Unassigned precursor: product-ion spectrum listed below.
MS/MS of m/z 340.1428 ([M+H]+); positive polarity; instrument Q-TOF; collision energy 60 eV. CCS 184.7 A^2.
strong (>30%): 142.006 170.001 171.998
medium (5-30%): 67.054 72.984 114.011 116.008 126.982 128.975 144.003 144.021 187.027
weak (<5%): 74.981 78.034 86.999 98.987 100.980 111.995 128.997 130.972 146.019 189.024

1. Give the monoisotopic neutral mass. 339.1350
2. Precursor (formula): C16H23ClN3O3+
3. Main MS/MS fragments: 170.001 C7H5ClNO2+, 142.006 C6H5ClNO+, 114.011 C5H5ClN+
4. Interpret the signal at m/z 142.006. C6H5ClNO+
5. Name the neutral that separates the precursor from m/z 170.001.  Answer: C9H18N2O
6. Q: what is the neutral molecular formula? C16H22ClN3O3
7. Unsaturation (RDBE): 7
8. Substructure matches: amide; alcohol; methoxy; tertiary amine; pyridine; pyrrolidine; aryl chloride
9. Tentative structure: COc1ncc(C(=O)NC2CCCC2N2CCC(O)C2)cc1Cl
